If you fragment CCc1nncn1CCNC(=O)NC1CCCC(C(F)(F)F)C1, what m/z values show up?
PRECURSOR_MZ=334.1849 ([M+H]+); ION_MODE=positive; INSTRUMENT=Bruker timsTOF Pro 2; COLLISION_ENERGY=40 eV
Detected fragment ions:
[87.0554,100]
[111.0611,4]
[131.0671,6]
[237.1216,71]
